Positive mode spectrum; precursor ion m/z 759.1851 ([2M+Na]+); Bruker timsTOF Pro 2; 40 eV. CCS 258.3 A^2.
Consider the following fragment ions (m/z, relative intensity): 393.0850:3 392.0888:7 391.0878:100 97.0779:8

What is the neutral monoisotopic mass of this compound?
368.0977
Formula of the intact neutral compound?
C15H20N4O3S2
Notes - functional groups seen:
sulfone; urea; thiophene; pyrazole
Any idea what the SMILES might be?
CCn1cc(CNC(=O)NC2CC(C)S(=O)(=O)c3sccc32)cn1
